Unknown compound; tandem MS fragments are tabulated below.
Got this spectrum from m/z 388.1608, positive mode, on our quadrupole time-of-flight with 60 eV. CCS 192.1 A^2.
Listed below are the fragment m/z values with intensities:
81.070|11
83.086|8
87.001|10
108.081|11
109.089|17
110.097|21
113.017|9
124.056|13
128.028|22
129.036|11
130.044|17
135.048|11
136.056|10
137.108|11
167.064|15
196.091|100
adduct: [M+H]+
formula: C19H22FN5OS
smiles: N#CCCN(C(=O)CSc1nnc(CC2CCCC2)[nH]1)c1ccc(F)cc1
